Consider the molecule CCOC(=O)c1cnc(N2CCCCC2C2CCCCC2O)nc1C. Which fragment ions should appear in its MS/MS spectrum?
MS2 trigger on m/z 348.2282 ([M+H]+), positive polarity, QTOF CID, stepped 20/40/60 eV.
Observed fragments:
348.229 100
330.218 44
302.187 14
248.140 46
234.124 10
220.108 32
206.093 9
194.093 10
192.077 20
182.093 7
166.062 23
154.061 12
148.051 4
136.051 4
107.086 3
93.070 3
91.055 2
81.070 6
79.055 5
77.039 3
CCS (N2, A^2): 188.3
